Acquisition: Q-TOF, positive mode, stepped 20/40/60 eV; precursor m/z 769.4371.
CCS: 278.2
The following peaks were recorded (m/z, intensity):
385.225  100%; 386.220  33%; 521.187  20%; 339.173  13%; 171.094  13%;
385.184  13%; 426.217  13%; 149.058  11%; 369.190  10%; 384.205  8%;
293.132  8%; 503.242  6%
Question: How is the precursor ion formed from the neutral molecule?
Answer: [2M+H]+
Question: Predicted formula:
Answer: C21H28N4O3
Question: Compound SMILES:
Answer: CCCn1cc(C(=O)NC2CCN(C(=O)c3ccc(OCC)cc3)CC2)cn1
Question: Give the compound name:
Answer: N-[1-(4-ethoxybenzoyl)piperidin-4-yl]-1-propyl-1H-pyrazole-4-carboxamide
